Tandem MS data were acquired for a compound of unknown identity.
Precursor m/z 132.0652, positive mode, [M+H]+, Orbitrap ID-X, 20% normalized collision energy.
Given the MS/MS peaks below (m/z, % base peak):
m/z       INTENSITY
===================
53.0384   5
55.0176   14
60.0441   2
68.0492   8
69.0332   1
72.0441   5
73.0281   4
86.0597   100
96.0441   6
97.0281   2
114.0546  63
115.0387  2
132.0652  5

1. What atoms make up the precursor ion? C5H10NO3+
2. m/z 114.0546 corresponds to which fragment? C5H8NO2+
3. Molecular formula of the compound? C5H9NO3
4. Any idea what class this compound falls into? Organic acids and derivatives > Carboxylic acids and derivatives > Amino acids, peptides, and analogues
5. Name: 5-Aminolevulinic acid
6. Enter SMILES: NCC(=O)CCC(=O)O
